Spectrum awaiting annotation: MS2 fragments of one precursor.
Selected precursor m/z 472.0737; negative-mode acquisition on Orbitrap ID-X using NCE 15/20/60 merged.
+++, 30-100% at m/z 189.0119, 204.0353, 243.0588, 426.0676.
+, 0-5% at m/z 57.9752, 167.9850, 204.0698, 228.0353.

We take [M+HCOO]-, so the intact neutral weighs 472.0737 - 44.9982 = 427.0755 Da.
Of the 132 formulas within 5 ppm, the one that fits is C21H18ClN3O3S (-0.6 ppm, RDBE 14).
Peak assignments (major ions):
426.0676 C21H17ClN3O3S-, loss of formic acid from the adduct (CH2O2)
167.9850 C7H3ClNO2-, loss of C15H16N2O3S
Substructures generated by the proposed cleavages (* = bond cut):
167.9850 *Oc1ccc(NC(*)=O)cc1Cl
Best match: N-(3-chloro-4-methoxyphenyl)-2-[6-(4-methoxyphenyl)imidazo[2,1-b][1,3]thiazol-3-yl]acetamide (C21H18ClN3O3S), SMILES COc1ccc(-c2cn3c(CC(=O)Nc4ccc(OC)c(Cl)c4)csc3n2)cc1
